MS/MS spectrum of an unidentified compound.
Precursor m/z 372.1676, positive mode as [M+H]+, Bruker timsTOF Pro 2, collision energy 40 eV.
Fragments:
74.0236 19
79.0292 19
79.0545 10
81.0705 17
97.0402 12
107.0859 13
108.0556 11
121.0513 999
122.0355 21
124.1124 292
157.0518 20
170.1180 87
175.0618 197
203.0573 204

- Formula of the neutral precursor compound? C18H21N5O4
- Deduced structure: c1(CCC(=O)N2C(C(=O)O)CC3CCCCC32)nc(-c2ncccn2)no1
